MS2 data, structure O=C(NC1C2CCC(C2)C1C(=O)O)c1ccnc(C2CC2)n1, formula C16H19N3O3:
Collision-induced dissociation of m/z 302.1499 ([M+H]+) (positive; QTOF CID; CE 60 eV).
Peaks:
abundant (> 30 %) at m/z 93.034 [C6H5O+], 119.061 [C7H7N2+], 121.072.
less abundant (5–30 %) at m/z 65.039 [C5H5+], 67.054 [C5H7+], 77.039 [C6H5+], 79.042 [C5H5N+], 91.055 [C7H7+], 92.050 [C6H6N+], 93.070 [C7H9+], 118.053 [C7H6N2+].
low abundance (≤ 5 %) at m/z 68.050, 73.029 [C3H5O2+], 105.045 [C6H5N2+].
Collision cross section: 174.4
